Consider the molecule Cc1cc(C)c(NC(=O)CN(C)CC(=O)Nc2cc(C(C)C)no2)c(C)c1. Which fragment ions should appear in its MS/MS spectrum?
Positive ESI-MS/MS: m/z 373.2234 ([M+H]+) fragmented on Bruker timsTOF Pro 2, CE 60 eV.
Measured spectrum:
mz[91.0549] = 4; mz[105.0705] = 2 <C8H9+>; mz[119.0860] = 16 <C9H11+>; mz[121.1017] = 4 <C9H13+>; mz[125.0352] = 2 <C5H5N2O2+>; mz[131.0861] = 2; mz[132.0813] = 3 <C9H10N+>; mz[133.0910] = 12 <C9H11N+>;
mz[134.0966] = 7 <C9H12N+>; mz[139.0874] = 2 <C7H11N2O+>; mz[148.1123] = 100 <C10H14N+>; mz[161.0843] = 21
CCS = 200.4
